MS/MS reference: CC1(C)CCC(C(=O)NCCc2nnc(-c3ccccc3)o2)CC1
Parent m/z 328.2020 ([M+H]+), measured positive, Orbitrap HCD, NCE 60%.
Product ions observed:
69.070:999[C5H9+] 161.071:460[C9H9N2O+] 146.024:367 173.071:249[C10H9N2O+] 55.054:201[C4H7+] 189.066:182[C10H9N2O2+] 105.034:154 118.065:129[C8H8N+]
